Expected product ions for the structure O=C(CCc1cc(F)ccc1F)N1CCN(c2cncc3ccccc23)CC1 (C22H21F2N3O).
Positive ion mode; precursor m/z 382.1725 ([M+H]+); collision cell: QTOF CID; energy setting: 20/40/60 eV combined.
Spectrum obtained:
(382.173 100) (C22H22F2N3O+)
(214.135 52)
(171.093 27)
(141.052 27) (C8H7F2+)
(157.077 13)
(121.045 10)
(127.036 10) (C7H5F2+)
(101.039 6) (C8H5+)
